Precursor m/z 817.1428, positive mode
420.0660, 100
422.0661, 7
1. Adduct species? [2M+Na]+
2. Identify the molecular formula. C16H19N3O5S2
3. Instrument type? Bruker timsTOF Pro 2
4. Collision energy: 40 eV
5. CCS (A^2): 250.7
